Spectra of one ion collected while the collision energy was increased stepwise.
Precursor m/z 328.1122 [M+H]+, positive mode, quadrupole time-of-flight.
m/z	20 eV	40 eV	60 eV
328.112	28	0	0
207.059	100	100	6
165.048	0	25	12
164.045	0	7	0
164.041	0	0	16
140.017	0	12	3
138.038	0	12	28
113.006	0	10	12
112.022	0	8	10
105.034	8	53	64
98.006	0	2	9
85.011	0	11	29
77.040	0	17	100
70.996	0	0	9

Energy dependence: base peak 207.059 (C10H11N2OS+) at low CE -> 77.040 (C6H5+) at high CE.
Fragments: 207.059 C10H11N2OS+; 165.048 C8H9N2S+; 164.041 C8H8N2S+; 105.034 C7H5O+; 77.040 C6H5+
Formula: C17H17N3O2S
Name: N-{2-[4-(5-methyl-1,2-oxazol-4-yl)-1,3-thiazol-2-yl]propyl}benzamide
Smiles: Cc1oncc1-c1csc(C(C)CNC(=O)c2ccccc2)n1
